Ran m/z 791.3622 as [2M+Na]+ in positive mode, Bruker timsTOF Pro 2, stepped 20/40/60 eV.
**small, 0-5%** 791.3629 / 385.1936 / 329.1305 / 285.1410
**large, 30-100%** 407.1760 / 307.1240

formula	C19H26F2N2O4
rdbe	7
smiles	C1CN(C(=O)C(C)(C)NC(=O)OC(C)(C)C)CC(c2ccc(F)c(F)c2)O1
